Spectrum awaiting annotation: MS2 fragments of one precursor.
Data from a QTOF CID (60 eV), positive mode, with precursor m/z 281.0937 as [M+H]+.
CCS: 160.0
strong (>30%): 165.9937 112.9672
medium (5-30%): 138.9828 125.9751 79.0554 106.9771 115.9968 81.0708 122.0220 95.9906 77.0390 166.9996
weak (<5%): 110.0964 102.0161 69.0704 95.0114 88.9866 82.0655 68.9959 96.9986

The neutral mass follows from [M+H]+ as 281.0937 - 1.0073 = 280.0864 Da.
Exam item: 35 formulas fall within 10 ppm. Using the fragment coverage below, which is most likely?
C10H18Cl2N4O +2.3 ppm, 73%
C11H15F3N2OS +2.5 ppm, 89%
C9H18ClN4O2P +3.0 ppm, 79%
The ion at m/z 115.9968 discriminates the candidates: C11H15F3N2OS gives C4H3FNS+, while C9H18ClN4O2P offers no subformula.
Selected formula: C11H15F3N2OS (error +2.5 ppm, RDBE 4).
So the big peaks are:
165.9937 C5H3F3NS+, loss of C6H13NO
115.9968 C4H3FNS+, loss of C7H13F2NO
110.0964 C7H12N+, loss of C4H4F3NOS
95.9906 C4H2NS+, loss of C7H14F3NO
81.0708 C6H9+, loss of C5H7F3N2OS
77.0390 C6H5+, loss of C5H11F3N2OS
69.0704 C5H9+, loss of C6H7F3N2OS
Suggested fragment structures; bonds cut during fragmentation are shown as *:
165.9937 *Cc1ncc(C(F)(F)F)s1
110.0964 *CN1CC(C(*)(C)C)C1
95.9906 *Cc1ncc(*)s1
Match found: C11H15F3N2OS / CC(C)(O)C1CN(Cc2ncc(C(F)(F)F)s2)C1
